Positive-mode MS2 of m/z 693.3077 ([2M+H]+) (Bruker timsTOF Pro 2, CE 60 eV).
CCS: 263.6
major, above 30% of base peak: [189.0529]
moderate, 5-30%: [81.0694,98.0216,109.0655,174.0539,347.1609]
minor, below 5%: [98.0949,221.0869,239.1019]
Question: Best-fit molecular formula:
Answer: C16H21F3N2O3
Question: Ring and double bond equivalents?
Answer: 6
Question: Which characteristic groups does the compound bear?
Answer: alcohol; methoxy; urea; benzene ring; trifluoromethyl
Question: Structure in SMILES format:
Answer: COc1ccc(C(NC(=O)NC2CCC(O)CC2)C(F)(F)F)cc1
